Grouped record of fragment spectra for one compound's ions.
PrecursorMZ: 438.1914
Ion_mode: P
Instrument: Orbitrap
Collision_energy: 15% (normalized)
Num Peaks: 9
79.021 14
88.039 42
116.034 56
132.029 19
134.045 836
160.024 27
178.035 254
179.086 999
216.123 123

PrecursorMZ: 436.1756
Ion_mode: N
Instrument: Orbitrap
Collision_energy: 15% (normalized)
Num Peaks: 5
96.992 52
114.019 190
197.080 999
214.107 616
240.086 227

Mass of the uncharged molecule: 437.1841 from 438.1914 as [M+H]+, 437.1829 from 436.1756 as [M-H]-.
So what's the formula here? C25H27NO6. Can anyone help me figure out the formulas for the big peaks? from the [M+H]+ precursor, 216.123 C10H18NO4+, 179.086 C14H11+, 178.035 C5H8NO6+, 134.045 C4H8NO4+, 116.034 C4H6NO3+. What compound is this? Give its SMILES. O=C(CC(NC(=O)OCC1c2ccccc2-c2ccccc21)C(=O)O)OC1CCCCC1. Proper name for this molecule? Fmoc-Asp(OcHex)-OH.
